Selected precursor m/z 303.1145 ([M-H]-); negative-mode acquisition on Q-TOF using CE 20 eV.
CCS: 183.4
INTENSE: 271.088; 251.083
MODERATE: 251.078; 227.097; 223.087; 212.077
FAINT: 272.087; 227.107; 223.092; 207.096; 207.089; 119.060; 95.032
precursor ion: C16H16FN2O3-
formula: C16H17FN2O3
groups: ester, amide, methoxy, benzene ring, aryl fluoride
name: methyl 2-[(3,5-dimethyl-1H-pyrrol-2-yl)formamido]-2-(2-fluorophenyl)acetate
smiles: COC(=O)C(NC(=O)c1[nH]c(C)cc1C)c1ccccc1F
